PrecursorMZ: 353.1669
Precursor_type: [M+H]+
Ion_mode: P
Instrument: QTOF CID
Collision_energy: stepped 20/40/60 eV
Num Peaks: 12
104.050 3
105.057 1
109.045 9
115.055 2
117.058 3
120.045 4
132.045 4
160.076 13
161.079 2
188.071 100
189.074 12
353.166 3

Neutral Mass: 352.1587
Fragments: 188.071 C11H10NO2+; 109.045 C7H6F+
Formula: C21H21FN2O2
Rdbe: 12
Smiles: O=C1CCCN1c1ccc(C(=O)N(Cc2ccccc2F)C2CC2)cc1
Name: N-cyclopropyl-N-[(2-fluorophenyl)methyl]-4-(2-oxopyrrolidin-1-yl)benzamide
